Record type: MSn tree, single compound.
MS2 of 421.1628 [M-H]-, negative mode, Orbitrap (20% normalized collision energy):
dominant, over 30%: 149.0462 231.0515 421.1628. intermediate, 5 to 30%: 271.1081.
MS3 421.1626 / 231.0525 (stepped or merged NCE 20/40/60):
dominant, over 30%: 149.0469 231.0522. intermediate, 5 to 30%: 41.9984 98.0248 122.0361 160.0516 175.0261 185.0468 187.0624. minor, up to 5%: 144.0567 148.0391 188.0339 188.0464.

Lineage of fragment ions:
C21H21N6O4-, minus C11H14N2O gives C10H7N4O3-
{"formula": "C21H22N6O4", "smiles": "Cc1ccc(N2CCN(C(=O)CCC(=O)Nc3ccc4[nH]c(=O)[nH]c4n3)CC2=O)cc1"}
